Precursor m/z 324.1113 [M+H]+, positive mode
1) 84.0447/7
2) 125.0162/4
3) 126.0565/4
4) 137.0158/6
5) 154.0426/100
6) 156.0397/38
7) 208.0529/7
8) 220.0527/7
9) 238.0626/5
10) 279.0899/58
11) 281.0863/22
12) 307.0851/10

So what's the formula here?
C15H18ClN3O3
Precursor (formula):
C15H19ClN3O3+
Note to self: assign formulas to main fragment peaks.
307.0851 C15H16ClN2O3+, 279.0899 C14H16ClN2O2+, 220.0527 C12H11ClNO+, 208.0529 C11H11ClNO+, 154.0426 C8H9ClN+
Diagnostic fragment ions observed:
125.0162 = chlorobenzyl
Annotated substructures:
amide; benzene ring; aryl chloride
What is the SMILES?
CC(=O)N1CC(C(=O)NC(C)(C(N)=O)c2cccc(Cl)c2)C1
Instrument:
Bruker timsTOF Pro 2
Collision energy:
stepped 20/40/60 eV
CCS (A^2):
179.6
